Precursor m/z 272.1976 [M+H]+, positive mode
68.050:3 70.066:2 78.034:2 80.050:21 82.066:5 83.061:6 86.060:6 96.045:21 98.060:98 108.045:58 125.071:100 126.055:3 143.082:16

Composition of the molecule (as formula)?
C13H25N3O3
Structurally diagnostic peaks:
70.066 = pyrrolinium (proline/pyrrolidine immonium)
SMILES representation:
CC(C)N(C(=O)CN1CCC(O)(C(N)=O)C1)C(C)C
Which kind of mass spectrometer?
Bruker timsTOF Pro 2
Which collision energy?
60 eV
